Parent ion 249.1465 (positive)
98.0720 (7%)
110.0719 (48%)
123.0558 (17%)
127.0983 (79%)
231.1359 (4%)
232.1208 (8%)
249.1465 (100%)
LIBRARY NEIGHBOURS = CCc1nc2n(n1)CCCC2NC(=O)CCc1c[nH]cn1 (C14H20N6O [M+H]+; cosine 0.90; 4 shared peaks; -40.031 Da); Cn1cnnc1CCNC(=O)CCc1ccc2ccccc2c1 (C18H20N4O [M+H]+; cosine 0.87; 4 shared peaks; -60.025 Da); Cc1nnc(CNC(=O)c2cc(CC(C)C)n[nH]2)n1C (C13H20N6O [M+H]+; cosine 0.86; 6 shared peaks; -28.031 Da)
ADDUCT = [M+H]+
CANDIDATE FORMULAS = C8H17FN6O2 (-1.9 ppm), C11H16N6O (+2.7 ppm), C10H20N2O5 (+8.1 ppm), C15H20O3 (-8.1 ppm); 11 CHNOPSFCl formulas within 10 ppm
FORMULA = C11H16N6O
NEUTRAL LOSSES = H3N (ammonia) to 232.1208
SMILES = CCc1cc(C(=O)NCc2nnc(C)n2C)[nH]n1
INSTRUMENT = Bruker timsTOF Pro 2
COLLISION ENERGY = 20 eV
CCS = 161.5
